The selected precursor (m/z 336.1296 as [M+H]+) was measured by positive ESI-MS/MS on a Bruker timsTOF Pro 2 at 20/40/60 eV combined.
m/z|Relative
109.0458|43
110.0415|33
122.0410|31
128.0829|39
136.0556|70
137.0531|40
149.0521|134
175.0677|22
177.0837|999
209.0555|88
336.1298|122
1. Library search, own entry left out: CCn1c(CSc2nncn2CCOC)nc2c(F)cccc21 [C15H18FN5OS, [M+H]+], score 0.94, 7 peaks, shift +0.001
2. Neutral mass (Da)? 335.1216
3. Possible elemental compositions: C10H21F3N3O4P (+0.4 ppm), C10H13F4N9 (-2.0 ppm), C15H18FN5OS (+2.1 ppm), C14H23ClFN3OS (-3.3 ppm), C19H23Cl2N (+4.7 ppm); 56 CHNOPSFCl formulas within 10 ppm
4. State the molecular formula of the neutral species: C15H18FN5OS
5. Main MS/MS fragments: 209.0555 C10H10FN2S+, 177.0837 C10H10FN2+, 149.0521 C8H6FN2+, 128.0829 C5H10N3O+, 109.0458 C7H6F+
6. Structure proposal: c12ccc(F)cc1nc(CSc1nncn1CCOC)n2CC
